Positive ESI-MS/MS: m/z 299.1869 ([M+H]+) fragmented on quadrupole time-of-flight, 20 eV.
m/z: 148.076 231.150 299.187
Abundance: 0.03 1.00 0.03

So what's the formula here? C17H22N4O. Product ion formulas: 231.150 C14H19N2O+. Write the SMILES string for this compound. CNC(=O)c1ccc(CN2CCCCC2c2ncc[nH]2)cc1.
